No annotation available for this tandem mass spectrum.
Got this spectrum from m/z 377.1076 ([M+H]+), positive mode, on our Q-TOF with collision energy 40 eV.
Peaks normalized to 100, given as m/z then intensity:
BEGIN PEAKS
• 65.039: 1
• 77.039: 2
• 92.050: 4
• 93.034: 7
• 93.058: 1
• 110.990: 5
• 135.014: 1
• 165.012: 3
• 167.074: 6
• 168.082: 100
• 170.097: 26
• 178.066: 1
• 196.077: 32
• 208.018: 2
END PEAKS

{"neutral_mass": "376.0994", "precursor_ion": "C20H17N4O2S+", "fragments": "196.077 C13H10NO+; 170.097 C12H12N+; 168.082 C12H10N+", "formula": "C20H16N4O2S", "rdbe": "15", "groups": "urea; benzene ring; thiophene", "smiles": "O=C(NCc1noc(-c2cccs2)n1)N(c1ccccc1)c1ccccc1", "name": "1,1-diphenyl-3-{[5-(thiophen-2-yl)-1,2,4-oxadiazol-3-yl]methyl}urea"}
